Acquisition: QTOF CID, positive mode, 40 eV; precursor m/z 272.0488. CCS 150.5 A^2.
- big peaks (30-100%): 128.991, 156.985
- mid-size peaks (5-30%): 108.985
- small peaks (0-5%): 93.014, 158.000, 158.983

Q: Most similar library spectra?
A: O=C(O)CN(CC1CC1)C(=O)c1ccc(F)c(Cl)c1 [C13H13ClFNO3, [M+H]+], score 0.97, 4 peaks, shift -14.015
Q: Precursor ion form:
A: [M+H]+
Q: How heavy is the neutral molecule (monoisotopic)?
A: 271.0411
Q: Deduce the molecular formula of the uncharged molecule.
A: C12H11ClFNO3
Q: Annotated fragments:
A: 156.985 C7H3ClFO+, 128.991 C6H3ClF+
Q: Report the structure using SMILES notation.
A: O=C(O)CN(C(=O)c1cccc(F)c1Cl)C1CC1
